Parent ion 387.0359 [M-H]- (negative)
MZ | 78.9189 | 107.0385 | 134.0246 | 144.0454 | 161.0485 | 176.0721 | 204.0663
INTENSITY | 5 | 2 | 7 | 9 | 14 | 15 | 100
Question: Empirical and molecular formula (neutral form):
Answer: C18H17BrN2O3
Question: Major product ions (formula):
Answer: 204.0663 C11H10NO3-, 176.0721 C10H10NO2-, 161.0485 C9H7NO2-
Question: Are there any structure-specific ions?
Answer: 78.9189 = bromide
Question: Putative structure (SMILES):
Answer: COc1ccccc1NC(=O)C1CC(=O)N(c2ccccc2Br)C1
Question: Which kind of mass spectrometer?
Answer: Bruker timsTOF Pro 2
Question: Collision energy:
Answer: 20/40/60 eV combined
Question: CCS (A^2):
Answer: 183.4
